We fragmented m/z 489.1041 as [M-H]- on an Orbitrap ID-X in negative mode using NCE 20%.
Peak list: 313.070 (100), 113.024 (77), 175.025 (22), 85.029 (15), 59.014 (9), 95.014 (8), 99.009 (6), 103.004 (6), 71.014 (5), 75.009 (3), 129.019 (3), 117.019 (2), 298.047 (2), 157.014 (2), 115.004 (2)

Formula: C23H22O12
Np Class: Shikimates and Phenylpropanoids; Flavonoids
Smiles: COc1ccc(-c2cc(=O)c3c(O)c(OC)c(OC4OC(C(=O)O)C(O)C(O)C4O)cc3o2)cc1
Name: Comanthoside B
Reported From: Comanthosphace japonica
